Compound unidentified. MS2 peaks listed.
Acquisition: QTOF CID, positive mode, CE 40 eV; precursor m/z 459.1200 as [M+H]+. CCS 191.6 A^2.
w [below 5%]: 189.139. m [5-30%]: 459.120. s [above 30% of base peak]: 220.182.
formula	C22H24BrFN4O
smiles	CN(CCC1CCN(c2ccncc2)CC1)C(=O)c1cc2c(F)cc(Br)cc2[nH]1
name	6-bromo-4-fluoro-N-methyl-N-{2-[1-(pyridin-4-yl)piperidin-4-yl]ethyl}-1H-indole-2-carboxamide
